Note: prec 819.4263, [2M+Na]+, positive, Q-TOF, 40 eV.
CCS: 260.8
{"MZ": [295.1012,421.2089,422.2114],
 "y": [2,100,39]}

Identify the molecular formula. C21H29F3N2O2. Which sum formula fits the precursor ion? C42H58F6N4NaO4+.
